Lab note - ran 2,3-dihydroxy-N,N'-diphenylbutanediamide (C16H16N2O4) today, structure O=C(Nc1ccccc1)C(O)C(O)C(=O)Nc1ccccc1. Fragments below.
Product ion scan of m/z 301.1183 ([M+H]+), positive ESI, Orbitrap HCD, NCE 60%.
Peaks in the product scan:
43.0177 24 C2H3O+
61.0280 11 C2H5O2+
67.0538 8
92.0491 52 C6H6N+
94.0647 11 C6H8N+
95.0487 25
105.0442 9
106.0650 7 C7H8N+
119.0604 7
120.0440 100 C7H6NO+
134.0597 19 C8H8NO+
202.0430 8
